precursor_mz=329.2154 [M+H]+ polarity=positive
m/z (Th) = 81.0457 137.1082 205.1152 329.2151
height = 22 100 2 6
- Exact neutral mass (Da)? 328.2075
- Neutral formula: C16H26F2N4O
- how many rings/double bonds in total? 5
- Structure, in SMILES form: CC(C)(C)n1cc(CN2CCCCC2C(=O)NCC(F)F)cn1
- Which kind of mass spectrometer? Bruker timsTOF Pro 2
- CE: 20 eV
- Collision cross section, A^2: 180.9
